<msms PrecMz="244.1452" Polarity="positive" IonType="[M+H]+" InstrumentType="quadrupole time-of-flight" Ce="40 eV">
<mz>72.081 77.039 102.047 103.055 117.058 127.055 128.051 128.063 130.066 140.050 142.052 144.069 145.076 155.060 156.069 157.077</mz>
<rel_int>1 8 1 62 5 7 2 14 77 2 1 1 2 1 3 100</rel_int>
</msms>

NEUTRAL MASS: 243.1372
PRECURSOR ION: C14H18N3O+
FRAGMENTS: 157.077 C10H9N2+, 156.069 C10H8N2+, 77.039 C6H5+
DIAGNOSTIC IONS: 77.039 = phenyl
FORMULA: C14H17N3O
RDBE: 8
GROUPS: amide, benzene ring, pyrazole
SMILES: c1c(-c2ccccc2)cnn1CC(=O)NCCC
